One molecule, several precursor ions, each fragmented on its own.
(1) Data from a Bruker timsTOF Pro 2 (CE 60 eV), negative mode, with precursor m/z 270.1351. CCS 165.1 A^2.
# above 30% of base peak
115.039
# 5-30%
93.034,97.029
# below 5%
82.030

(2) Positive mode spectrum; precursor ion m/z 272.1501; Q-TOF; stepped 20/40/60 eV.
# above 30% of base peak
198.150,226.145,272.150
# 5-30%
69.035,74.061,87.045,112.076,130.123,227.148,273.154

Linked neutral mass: 271.1424 from 270.1351 as [M-H]-, 271.1428 from 272.1501 as [M+H]+
{"formula": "C13H21NO5", "fragments": "from the [M-H]- precursor, 115.039 C5H7O3-; 97.029 C5H5O2-; 93.034 C6H5O-", "smiles": "CC(C)C1CN(C(=O)C2CCC(C(=O)O)O2)CCO1"}
